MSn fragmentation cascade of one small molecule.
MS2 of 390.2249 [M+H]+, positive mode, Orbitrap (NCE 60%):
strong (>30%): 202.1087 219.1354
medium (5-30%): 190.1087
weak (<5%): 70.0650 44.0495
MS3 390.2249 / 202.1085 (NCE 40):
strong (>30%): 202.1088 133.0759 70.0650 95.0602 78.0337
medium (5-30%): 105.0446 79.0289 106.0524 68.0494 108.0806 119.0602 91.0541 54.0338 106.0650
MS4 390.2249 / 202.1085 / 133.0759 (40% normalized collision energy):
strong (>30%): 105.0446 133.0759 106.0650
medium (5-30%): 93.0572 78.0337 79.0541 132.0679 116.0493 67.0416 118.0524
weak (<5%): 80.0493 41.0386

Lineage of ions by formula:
C18H28N7O3+, minus C8H16N2O3 gives C10H12N5+
Formula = C18H27N7O3
Smiles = CC(NC(=O)OC(C)(C)C)C(=O)NCc1nnc2ccc(N3CCCC3)nn12
